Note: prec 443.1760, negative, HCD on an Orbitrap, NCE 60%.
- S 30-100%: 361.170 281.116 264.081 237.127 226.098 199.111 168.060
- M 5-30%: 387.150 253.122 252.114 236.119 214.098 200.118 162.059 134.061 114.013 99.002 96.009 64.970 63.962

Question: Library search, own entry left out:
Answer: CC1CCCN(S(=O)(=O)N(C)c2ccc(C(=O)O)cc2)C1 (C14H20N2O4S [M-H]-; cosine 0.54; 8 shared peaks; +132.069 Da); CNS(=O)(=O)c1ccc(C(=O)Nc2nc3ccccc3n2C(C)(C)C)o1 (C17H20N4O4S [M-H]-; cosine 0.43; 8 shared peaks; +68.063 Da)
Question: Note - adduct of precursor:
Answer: [M-H]-
Question: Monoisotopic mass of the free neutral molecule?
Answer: 444.1831
Question: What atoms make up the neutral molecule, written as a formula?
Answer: C22H28N4O4S
Question: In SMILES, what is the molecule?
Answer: C1CCCN(S(=O)(=O)c2cc(-c3c(CC)nn4c3NC(=O)CCC4=O)ccc2C)CC1
Question: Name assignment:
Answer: 3-[3-(AZEPANE-1-SULFONYL)-4-METHYLPHENYL]-2-ETHYL-4H,5H,6H,7H,8H-PYRAZOLO[1,5-A][1,3]DIAZEPINE-5,8-DIONE
